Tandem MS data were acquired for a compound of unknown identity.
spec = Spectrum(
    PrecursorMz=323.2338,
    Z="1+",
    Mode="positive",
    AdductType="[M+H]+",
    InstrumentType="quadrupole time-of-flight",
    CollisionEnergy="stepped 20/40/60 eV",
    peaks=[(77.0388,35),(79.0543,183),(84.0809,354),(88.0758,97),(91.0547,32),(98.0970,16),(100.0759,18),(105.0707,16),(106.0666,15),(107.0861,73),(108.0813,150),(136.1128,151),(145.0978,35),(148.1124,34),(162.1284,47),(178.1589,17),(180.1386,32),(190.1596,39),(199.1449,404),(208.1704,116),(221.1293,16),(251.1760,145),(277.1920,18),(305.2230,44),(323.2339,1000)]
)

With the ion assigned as [M+H]+, the free molecule has mass 323.2338 - 1.0073 = 322.2265.
Tolerance 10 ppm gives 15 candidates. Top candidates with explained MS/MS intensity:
C18H30N2O3 +2.7 ppm, 98%
C12H31N6O2P +5.9 ppm, 62%
C11H27FN8O2 +7.5 ppm, 64%
Highest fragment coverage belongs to C18H30N2O3, which deviates by +2.7 ppm and has RDBE 5.
Interpreting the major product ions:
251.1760 C14H23N2O2+, loss of C4H8O
208.1704 C13H22NO+, loss of C5H9NO2
199.1449 C10H19N2O2+, loss of C8H12O
136.1128 C9H14N+, loss of C9H17NO3
108.0813 C7H10N+, loss of C11H21NO3
84.0809 C5H10N+, loss of C13H21NO3
79.0543 C6H7+, loss of C12H24N2O3
Result: 2-[(1S,2R,4R)-6',6'-dimethylspiro[bicyclo[2.2.1]heptane-2,2'-morpholin]-4'-yl]-1-(morpholin-4-yl)ethan-1-one | C18H30N2O3 | C(C(=O)N1CCOCC1)N1CC(C)(C)OC2(CC3CCC2C3)C1
